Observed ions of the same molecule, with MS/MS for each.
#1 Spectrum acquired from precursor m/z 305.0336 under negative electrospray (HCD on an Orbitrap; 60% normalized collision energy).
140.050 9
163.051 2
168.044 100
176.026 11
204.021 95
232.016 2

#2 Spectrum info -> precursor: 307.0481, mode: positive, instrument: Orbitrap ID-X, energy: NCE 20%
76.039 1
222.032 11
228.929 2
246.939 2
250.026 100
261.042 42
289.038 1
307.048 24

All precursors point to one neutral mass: 306.0409 from 305.0336 as [M-H]-, 306.0408 from 307.0481 as [M+H]+.
From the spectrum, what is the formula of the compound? C14H11ClN2O4. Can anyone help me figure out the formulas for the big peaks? from the [M+H]+ precursor, 261.042 C13H10ClN2O2+. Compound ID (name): Vadadustat. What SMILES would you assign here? c1cc(Cl)cc(-c2cnc(C(=O)NCC(=O)O)c(O)c2)c1.
